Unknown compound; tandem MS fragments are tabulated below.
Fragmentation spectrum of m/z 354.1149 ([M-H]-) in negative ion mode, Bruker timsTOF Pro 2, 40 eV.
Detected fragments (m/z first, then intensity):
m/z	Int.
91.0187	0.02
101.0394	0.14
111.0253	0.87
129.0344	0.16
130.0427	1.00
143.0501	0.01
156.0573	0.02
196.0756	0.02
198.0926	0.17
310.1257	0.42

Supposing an [M-H]- ion, M works out to 354.1149 + 1.0073 = 355.1222 Da.
Mass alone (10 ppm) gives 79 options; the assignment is C20H18FNO4, error +0.5 ppm, RDBE 12.
Subformula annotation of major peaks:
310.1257 C19H17FNO2-, loss of carbon dioxide (CO2)
198.0926 C13H12NO-, loss of C7H5FO3
130.0427 C9H6O-, loss of C11H11FNO3
129.0344 C9H5O-, loss of C11H12FNO3
111.0253 C6H4FO-, loss of C14H13NO3
Substructure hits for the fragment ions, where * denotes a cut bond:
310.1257 *c1cc2cc(CN3CCC(Oc4cccc(F)c4)C3)ccc2o1
198.0926 *c1cc2cc(CN3CCC(*)C3)ccc2o1
130.0427 *Cc1ccc2oc(*)cc2c1
129.0344 *Cc1ccc2oc(*)cc2c1
The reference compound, Fc1cccc(OC2CCN(Cc3ccc4oc(C(=O)O)cc4c3)C2)c1, has the formula C20H18FNO4.
